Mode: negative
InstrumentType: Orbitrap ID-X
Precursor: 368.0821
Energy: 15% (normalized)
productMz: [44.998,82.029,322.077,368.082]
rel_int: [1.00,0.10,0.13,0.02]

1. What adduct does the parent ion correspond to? [M+HCOO]-
2. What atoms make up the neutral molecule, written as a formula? C15H15ClFN3O2
3. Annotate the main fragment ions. 322.077 C15H14ClFN3O2-; 82.029 C4H4NO-
4. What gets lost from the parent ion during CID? CH2O2 (formic acid from the adduct) to 322.077
5. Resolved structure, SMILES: C1(c2ccc(Cl)c(F)c2)CC1NC(=O)NCc1cc(C)on1
